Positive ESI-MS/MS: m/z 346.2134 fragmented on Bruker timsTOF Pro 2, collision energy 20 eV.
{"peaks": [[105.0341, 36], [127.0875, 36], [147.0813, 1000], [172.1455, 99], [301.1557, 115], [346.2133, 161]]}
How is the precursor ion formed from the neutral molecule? [M+H]+. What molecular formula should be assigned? C19H27N3O3. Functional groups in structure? amide, urea, benzene ring, piperidine. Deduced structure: CN(C)C(=O)NC1CCN(C(=O)C2(c3ccccc3)CCCO2)CC1.
